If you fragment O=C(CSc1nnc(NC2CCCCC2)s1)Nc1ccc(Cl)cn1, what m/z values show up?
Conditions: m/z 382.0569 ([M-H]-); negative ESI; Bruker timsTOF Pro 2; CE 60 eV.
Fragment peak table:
71.967|99 (C2OS-)
71.979|134
72.975|60 (C2HOS-)
89.948|77
116.025|26
123.094|226
127.007|999 (C5H4ClN2-)
130.962|33
143.967|60
152.002|394
213.037|55
Ion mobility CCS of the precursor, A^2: 195.8
